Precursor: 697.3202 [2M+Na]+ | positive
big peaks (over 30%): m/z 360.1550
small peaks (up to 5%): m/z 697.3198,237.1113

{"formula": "C17H19N7O", "smiles": "Cn1ccc(NC(=O)N2CCCC2c2nc(-c3ccccc3)n[nH]2)n1", "instrument": "Bruker timsTOF Pro 2", "collision_energy": "20 eV", "ccs": "254.1"}
